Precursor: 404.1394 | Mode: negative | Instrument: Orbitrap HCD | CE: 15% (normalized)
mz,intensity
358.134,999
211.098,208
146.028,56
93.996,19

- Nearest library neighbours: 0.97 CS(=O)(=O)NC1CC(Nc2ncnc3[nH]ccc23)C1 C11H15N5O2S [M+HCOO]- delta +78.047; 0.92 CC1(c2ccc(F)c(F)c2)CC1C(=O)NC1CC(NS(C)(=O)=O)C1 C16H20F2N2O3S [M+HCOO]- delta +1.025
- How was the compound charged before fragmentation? [M+HCOO]-
- What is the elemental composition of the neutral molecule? C17H21N5O2S
- Neutral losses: CH2O2 (formic acid from the adduct) to 358.134
- Compound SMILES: CS(=O)(=O)NC1CC(Nc2nc(-c3cccnc3)nc3c2CCC3)C1
